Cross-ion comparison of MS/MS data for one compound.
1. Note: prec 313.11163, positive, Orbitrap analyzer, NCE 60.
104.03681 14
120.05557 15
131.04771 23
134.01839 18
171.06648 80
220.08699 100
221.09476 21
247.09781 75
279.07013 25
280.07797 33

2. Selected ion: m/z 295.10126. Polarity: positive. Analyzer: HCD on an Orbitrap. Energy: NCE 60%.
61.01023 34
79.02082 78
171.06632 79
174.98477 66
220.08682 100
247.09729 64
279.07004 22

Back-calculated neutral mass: 312.1044 from 313.11163 as [M+H]+, 312.1045 from 295.10126 as [M+H-H2O]+.
formula: C16H16N4OS
fragments: from the [M+H]+ precursor, 280.07797 C15H12N4S+; 279.07013 C15H11N4S+; 247.09781 C15H11N4+; 171.06648 C9H7N4+; 131.04771 C7H5N3+
smiles: CSc1ccc(C(O)CNc2ncnc3ncccc23)cc1
